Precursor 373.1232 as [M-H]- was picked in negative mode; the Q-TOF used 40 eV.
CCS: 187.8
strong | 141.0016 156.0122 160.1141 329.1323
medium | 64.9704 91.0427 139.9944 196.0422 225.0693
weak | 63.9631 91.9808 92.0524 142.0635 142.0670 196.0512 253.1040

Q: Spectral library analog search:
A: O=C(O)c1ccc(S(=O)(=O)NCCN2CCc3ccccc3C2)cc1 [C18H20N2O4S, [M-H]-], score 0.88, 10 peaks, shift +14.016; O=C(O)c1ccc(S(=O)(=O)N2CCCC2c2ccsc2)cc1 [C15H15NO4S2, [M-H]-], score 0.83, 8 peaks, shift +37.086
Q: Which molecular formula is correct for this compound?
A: C19H22N2O4S
Q: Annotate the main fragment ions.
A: 160.1141 C11H14N-, 156.0122 C6H6NO2S-, 141.0016 C6H5O2S-
Q: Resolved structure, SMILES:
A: CC(CNS(=O)(=O)c1ccc(C(=O)O)cc1)N1CCc2ccccc2C1
